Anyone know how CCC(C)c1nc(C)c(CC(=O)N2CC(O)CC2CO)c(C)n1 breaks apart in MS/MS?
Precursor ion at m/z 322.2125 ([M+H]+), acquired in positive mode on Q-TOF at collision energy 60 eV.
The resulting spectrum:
strong:
94.066 [C6H8N+]	149.108 [C9H13N2+]	150.115 [C9H14N2+]	163.124 [C10H15N2+]	177.139 [C11H17N2+]
medium:
108.081 [C7H10N+]	135.093 [C8H11N2+]	147.093 [C9H11N2+]	148.100 [C9H12N2+]	175.087 [C10H11N2O+]	205.134 [C12H17N2O+]
CCS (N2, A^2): 183.1
